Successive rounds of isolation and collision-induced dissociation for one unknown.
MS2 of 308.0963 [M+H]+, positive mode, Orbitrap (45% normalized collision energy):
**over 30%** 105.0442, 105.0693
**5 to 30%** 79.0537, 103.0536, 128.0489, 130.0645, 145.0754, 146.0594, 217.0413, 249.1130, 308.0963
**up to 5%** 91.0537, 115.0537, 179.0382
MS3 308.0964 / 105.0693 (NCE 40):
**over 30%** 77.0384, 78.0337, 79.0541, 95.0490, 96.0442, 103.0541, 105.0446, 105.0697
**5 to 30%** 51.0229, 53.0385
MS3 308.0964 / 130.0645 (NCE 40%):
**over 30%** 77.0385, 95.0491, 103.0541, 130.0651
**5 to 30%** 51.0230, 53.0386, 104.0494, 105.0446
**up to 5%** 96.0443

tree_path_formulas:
C16H14N5S+, minus C8H5N5S gives C8H9+
1. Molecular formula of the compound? C16H13N5S
2. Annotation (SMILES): c1ccc(CCc2nn3c(-c4ccccn4)nnc3s2)cc1
